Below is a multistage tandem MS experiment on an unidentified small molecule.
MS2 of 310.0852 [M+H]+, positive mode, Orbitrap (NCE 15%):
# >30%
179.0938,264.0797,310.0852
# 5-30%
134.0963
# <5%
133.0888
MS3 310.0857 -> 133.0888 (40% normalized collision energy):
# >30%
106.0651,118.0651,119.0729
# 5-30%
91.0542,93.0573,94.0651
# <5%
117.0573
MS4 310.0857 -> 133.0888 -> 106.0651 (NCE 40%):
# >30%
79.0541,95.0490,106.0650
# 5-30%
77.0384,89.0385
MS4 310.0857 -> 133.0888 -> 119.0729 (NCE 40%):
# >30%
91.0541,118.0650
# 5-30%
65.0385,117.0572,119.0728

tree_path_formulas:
C13H16N3O4S+ -(C4H5N2O4S)-> C9H11N+ -(C2H3)-> C7H8N+
C13H16N3O4S+ -(C4H5N2O4S)-> C9H11N+ -(CH2)-> C8H9N+
Q: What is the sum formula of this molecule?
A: C13H15N3O4S
Q: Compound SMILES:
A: CC(C)(C(=O)O)c1ccc(NS(=O)(=O)c2cnc[nH]2)cc1
